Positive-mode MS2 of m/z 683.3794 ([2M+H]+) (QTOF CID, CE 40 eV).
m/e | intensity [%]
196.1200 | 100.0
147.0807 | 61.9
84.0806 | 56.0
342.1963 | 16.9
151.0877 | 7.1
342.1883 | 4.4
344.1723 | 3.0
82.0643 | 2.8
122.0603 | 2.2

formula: C18H23N5O2
rdbe: 10
smiles: COc1cccc2c1CCC2NC(=O)c1cn(C2CCNCC2)nn1
name: N-(4-methoxy-2,3-dihydro-1H-inden-1-yl)-1-(piperidin-4-yl)-1H-1,2,3-triazole-4-carboxamide
